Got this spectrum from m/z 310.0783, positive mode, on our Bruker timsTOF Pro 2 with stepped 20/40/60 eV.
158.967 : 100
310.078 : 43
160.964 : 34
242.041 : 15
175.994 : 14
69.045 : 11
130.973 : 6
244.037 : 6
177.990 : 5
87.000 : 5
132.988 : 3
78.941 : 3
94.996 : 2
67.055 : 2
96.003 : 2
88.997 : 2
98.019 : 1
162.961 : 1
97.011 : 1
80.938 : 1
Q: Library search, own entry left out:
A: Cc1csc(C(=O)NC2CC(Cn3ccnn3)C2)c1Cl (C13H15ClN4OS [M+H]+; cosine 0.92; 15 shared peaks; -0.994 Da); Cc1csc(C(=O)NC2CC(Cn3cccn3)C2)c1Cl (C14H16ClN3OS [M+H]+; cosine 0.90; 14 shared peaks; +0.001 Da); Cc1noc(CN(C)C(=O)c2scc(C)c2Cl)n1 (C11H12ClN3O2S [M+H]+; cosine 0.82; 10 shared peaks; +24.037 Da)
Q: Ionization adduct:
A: [M+H]+
Q: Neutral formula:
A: C14H16ClN3OS
Q: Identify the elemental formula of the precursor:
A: C14H17ClN3OS+
Q: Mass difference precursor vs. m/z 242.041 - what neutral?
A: C3H4N2
Q: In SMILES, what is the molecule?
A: Cc1csc(C(=O)NC2CC(Cn3ccnc3)C2)c1Cl
